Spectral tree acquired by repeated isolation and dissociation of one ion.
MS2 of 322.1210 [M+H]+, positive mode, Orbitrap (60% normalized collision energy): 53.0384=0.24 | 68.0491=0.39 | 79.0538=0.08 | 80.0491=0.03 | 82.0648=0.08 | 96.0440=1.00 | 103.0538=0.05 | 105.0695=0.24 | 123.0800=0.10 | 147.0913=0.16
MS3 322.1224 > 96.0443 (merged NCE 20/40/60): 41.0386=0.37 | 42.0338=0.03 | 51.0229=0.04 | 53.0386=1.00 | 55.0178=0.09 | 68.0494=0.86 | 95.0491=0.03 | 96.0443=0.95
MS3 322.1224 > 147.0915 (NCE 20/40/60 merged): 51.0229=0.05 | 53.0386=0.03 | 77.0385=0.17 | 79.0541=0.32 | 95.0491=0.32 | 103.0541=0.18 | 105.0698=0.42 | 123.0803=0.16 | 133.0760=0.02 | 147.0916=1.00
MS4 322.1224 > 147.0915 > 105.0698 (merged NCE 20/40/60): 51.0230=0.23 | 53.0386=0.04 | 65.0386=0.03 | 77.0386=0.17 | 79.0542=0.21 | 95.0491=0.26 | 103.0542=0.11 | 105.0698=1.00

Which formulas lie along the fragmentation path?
C15H20N3O3S+ -(C6H9NO3S)-> C9H11N2+ -(CH2N2)-> C8H9+
What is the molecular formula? C15H19N3O3S. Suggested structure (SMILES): Cc1cc(C)cc(-c2noc(CC3CNCCS3(=O)=O)n2)c1.
